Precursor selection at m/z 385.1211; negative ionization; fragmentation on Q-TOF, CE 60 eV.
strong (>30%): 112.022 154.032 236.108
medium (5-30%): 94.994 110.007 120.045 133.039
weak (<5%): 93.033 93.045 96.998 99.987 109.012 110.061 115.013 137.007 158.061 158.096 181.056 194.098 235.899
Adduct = [M-H]-
Formula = C20H22N2O4S
Fragments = 158.061 C10H8NO-; 154.032 C7H8NOS-; 112.022 C5H6NS-; 110.007 C5H4NS-; 94.994 C5H3S-
Smiles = CC(=O)NCc1ccc(C(=O)N2CCC(C(=O)O)(c3ccccc3)CC2)s1
Name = 1-[5-(acetamidomethyl)thiophene-2-carbonyl]-4-phenylpiperidine-4-carboxylic acid
